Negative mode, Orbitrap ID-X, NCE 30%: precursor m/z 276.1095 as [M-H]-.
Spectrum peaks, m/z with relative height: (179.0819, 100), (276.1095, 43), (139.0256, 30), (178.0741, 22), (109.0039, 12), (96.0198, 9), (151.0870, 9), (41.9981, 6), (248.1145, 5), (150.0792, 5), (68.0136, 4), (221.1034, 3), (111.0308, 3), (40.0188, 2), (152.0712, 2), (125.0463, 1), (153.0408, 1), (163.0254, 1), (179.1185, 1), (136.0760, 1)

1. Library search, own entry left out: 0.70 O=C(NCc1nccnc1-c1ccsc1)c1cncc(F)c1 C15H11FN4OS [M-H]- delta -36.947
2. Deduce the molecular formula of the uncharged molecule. C12H15N5O3
3. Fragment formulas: 179.0819 C9H11N2O2-; 151.0870 C8H11N2O-; 139.0256 C4H3N4O2-; 109.0039 C4HN2O2-; 96.0198 C3H2N3O-
4. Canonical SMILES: O=C(NCc1nc(=O)[nH][nH]1)c1coc(C2CCCC2)n1
